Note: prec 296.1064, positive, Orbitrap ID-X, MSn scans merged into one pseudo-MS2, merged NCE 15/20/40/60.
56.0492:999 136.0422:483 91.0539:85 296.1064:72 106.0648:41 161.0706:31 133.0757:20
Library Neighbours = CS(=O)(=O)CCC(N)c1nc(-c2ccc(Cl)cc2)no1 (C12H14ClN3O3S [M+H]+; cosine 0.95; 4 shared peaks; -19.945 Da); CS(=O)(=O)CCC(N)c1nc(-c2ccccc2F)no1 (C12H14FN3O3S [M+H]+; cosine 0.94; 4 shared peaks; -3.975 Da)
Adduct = [M+H]+
Formula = C13H17N3O3S
Precursor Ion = C13H18N3O3S+
Fragments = 161.0706 C9H9N2O+; 136.0422 C4H10NO2S+; 91.0539 C7H7+; 56.0492 C3H6N+
Rdbe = 7
Smiles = CS(=O)(=O)CCC(N)c1nc(Cc2ccccc2)no1
